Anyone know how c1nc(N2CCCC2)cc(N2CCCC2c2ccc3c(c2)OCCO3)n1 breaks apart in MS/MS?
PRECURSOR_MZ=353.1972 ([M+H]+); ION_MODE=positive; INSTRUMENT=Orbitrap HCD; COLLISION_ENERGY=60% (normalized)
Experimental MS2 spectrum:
m/z | Height | Annotation
:--- | :--- | :---
189.0907 | 999 | C12H13O2+
117.0695 | 572 | C9H9+
174.0674 | 564 | 
177.1132 | 473 | C9H13N4+
217.1446 | 470 | C12H17N4+
145.0644 | 287 | C10H9O+
149.0946 | 253 | C8H11N3+
150.0895 | 234 | C7H10N4+
178.1210 | 230 | C9H14N4+
165.1132 | 223 | C8H13N4+
133.0643 | 212 | C9H9O+
149.0817 | 201 | C7H9N4+
149.0593 | 193 | C9H9O2+
115.0539 | 135 | C9H7+
105.0695 | 129 | C8H9+
146.0723 | 98 | 
118.0410 | 86 | 
121.0758 | 82 | 
70.0647 | 74 | C4H8N+
91.0539 | 66 | C7H7+
